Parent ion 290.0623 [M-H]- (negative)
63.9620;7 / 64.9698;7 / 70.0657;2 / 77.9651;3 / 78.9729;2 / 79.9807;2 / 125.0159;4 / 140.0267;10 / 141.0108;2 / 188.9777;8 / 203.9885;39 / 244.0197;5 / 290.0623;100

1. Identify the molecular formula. C12H18ClNO3S
2. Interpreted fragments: 244.0197 C10H11ClNO2S-, 203.9885 C7H7ClNO2S-, 188.9777 C7H6ClO2S-, 125.0159 C7H6Cl-, 64.9698 HO2S-, 63.9620 O2S-
3. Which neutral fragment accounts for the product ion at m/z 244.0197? C2H6O
4. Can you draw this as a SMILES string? CCC(CCO)NS(=O)(=O)c1cccc(Cl)c1C
5. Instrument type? Orbitrap ID-X
6. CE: stepped or merged NCE 20/45/60
